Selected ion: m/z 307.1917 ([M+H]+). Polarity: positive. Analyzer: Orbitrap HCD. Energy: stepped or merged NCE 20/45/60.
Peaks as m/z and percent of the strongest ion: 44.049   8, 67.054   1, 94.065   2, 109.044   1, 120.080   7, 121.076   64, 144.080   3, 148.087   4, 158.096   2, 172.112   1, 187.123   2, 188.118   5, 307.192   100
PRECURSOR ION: C19H23N4+
FRAGMENTS: 121.076 C7H9N2+; 120.080 C8H10N+; 44.049 C2H6N+
FORMULA: C19H22N4
GROUPS: aniline nitrogen, benzene ring, pyrrolidine, pyrimidine
NAME: 4-cyclopropyl-6-{5-phenyl-octahydropyrrolo[3,4-c]pyrrol-2-yl}pyrimidine
SMILES: N1(c2ccccc2)CC2CN(c3cc(C4CC4)ncn3)CC2C1
